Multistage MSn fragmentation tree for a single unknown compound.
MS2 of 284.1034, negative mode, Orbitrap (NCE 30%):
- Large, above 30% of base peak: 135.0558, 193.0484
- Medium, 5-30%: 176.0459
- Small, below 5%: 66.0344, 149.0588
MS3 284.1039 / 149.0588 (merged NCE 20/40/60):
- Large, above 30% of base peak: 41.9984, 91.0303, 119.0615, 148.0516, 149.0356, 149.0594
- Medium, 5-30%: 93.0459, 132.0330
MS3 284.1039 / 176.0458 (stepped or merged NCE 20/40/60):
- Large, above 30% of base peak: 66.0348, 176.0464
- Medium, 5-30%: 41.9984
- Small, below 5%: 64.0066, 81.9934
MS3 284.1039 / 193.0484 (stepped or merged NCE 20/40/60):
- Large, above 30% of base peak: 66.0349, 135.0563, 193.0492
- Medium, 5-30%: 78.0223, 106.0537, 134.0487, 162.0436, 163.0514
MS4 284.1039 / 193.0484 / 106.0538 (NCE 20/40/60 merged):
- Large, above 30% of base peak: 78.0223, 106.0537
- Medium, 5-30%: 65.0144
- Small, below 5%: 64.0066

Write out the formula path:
C15H14N3O3-, minus C8H7O2 gives C7H7N3O-
C15H14N3O3-, minus C7H8O gives C8H6N3O2-
C15H14N3O3-, minus C7H7 gives C8H7N3O3-, minus C2HNO3 gives C6H6N2-
- Adduct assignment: [M-H]-
- Assigned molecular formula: C15H15N3O3
- Give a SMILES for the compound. O=C(NOCc1ccccc1)c1cnc(C2CC2)[nH]c1=O
